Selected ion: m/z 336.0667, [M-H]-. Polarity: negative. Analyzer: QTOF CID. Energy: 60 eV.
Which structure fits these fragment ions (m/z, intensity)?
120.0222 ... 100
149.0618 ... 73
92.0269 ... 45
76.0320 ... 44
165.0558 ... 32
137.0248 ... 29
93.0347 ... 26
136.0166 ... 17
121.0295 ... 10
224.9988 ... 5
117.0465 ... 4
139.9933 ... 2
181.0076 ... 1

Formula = C14H15N3O5S
Groups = ester; sulfonamide; benzene ring
Smiles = C(=O)(OCC)c1ccc(S(=O)(=O)Nc2noc(C3CC3)n2)cc1
